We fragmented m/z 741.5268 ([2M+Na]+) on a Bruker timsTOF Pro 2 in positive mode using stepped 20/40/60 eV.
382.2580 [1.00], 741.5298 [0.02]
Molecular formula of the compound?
C20H33N5O
Proposed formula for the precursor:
C40H66N10NaO2+
